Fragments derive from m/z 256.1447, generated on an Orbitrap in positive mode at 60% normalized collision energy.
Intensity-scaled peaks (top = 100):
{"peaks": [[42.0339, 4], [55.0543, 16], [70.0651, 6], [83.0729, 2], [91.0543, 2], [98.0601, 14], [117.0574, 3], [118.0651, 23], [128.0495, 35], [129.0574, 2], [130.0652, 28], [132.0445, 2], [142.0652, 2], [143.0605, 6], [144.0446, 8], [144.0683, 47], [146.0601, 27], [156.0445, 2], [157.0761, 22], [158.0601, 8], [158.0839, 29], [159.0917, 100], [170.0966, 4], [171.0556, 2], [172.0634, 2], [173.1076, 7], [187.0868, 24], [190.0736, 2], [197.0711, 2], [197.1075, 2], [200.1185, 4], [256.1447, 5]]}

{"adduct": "[M+H]+", "formula": "C15H17N3O", "smiles": "CNc1cc(C(=O)N2CCCC2)c2ccccc2n1"}
